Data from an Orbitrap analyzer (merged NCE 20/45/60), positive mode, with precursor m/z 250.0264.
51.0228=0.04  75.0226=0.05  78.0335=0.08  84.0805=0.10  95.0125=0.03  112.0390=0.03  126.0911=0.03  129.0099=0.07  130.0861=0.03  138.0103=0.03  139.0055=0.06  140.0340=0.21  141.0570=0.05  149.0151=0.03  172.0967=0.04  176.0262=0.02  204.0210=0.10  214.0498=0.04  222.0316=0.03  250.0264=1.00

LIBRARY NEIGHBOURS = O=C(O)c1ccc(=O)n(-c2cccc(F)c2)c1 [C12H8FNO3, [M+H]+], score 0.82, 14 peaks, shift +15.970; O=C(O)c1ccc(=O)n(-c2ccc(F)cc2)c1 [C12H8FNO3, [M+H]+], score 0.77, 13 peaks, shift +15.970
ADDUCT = [M+H]+
FORMULA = C12H8ClNO3
FRAGMENTS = 204.0210 C11H7ClNO+, 140.0340 C6H6NO3+, 78.0335 C5H4N+
NAME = 1-(3-chlorophenyl)-6-oxo-1,6-dihydropyridine-3-carboxylic acid
SMILES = c1ccc(Cl)cc1-n1cc(C(=O)O)ccc1=O
